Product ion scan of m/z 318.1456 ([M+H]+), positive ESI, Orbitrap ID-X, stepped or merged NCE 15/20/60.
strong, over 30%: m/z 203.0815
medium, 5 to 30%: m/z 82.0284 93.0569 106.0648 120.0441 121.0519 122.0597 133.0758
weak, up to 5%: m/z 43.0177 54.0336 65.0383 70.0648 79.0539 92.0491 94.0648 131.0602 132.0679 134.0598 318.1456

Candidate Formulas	C8H21ClFN7O3 (+1.5 ppm), C12H26F2NO2PS (-2.1 ppm), C16H19N3O4 (+2.4 ppm), C19H18F3N (-2.6 ppm); 20 CHNOPSFCl formulas within 5 ppm
Formula	C16H19N3O4
Smiles	Cc1cc(-n2c(C)cc(C(=O)N3CCCC3C(=O)O)c2C)no1
